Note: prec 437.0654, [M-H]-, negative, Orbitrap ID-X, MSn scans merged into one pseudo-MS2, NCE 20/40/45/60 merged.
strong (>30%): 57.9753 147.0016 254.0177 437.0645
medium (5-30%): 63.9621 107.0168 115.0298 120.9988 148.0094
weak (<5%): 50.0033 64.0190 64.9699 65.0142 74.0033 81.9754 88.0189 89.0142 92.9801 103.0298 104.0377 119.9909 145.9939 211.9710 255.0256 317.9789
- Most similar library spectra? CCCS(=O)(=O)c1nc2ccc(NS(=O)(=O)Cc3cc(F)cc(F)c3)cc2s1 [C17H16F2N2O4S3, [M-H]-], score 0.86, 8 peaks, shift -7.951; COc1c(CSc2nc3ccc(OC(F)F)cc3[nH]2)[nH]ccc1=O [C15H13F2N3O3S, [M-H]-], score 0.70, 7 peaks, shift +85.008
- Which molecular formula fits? C19H22N2O4S3
- Identify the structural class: Sulfanilides
- Write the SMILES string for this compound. c1(NS(=O)(=O)Cc2cc(C)ccc2C)ccc2nc(S(=O)(=O)CCC)sc2c1
- Structure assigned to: 1-(2,5-DIMETHYLPHENYL)-N-[2-(PROPANE-1-SULFONYL)-1,3-BENZOTHIAZOL-6-YL]METHANESULFONAMIDE
